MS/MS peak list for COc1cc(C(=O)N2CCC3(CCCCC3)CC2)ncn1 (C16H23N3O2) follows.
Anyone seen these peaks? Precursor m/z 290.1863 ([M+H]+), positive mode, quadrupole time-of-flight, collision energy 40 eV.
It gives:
{"masses": [81.0705,95.0862,109.0403,137.0355,152.1445,154.0621,166.0623,290.1870], "heights": [168,205,799,466,101,223,531,999]}
